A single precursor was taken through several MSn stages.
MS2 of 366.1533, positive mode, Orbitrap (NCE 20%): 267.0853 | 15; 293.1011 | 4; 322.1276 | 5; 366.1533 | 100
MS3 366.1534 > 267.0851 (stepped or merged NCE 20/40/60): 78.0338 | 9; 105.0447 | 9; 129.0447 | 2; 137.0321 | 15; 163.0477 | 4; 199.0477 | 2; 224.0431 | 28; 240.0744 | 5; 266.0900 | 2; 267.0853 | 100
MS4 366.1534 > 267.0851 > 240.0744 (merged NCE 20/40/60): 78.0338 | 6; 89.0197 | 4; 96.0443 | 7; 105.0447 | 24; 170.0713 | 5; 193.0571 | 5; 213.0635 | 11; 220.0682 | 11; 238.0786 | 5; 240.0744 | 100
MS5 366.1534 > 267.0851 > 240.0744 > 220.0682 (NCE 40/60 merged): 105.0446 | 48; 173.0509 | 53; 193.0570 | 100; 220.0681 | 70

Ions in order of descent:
C17H19F3N5O+ -(C5H9NO)-> C12H10F3N4+ -(CHN)-> C11H9F3N3+ -(FH)-> C11H8F2N3+
adduct: [M+H]+
formula: C17H18F3N5O
smiles: C1CN(C2COC2)CCN1c1cc(C(F)(F)F)nc(-c2cccnc2)n1
